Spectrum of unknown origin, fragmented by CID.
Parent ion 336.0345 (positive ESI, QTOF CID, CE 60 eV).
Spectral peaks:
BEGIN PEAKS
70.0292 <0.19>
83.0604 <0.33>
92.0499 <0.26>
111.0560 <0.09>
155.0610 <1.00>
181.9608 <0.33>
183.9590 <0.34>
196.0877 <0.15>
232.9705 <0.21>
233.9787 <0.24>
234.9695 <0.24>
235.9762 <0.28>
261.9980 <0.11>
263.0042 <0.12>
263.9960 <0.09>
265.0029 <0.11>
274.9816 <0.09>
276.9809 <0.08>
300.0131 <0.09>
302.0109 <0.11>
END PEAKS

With [M+H]+ as the ion type, we get M = 336.0345 - 1.0073 = 335.0272.
Allowing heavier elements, C14H14BrN3O2 fits at +0.8 ppm (RDBE 9).
Candidate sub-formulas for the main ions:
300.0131 C14H11BrN3+, loss of two waters (H4O2)
274.9816 C12H8BrN2O+, loss of C2H7NO
261.9980 C11H9BrN3+, loss of C3H6O2
233.9787 C10H7BrN2+, loss of C4H8NO2
232.9705 C10H6BrN2+, loss of C4H9NO2
196.0877 C12H10N3+, loss of C2H5BrO2
155.0610 C10H7N2+, loss of C4H8BrNO2
70.0292 C3H4NO+, loss of C11H11BrN2O
The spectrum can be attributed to (3R,4S)-1-[2-(4-bromophenyl)pyrimidin-4-yl]pyrrolidine-3,4-diol, C14H14BrN3O2, C1(O)CN(c2ccnc(-c3ccc(Br)cc3)n2)CC1O.
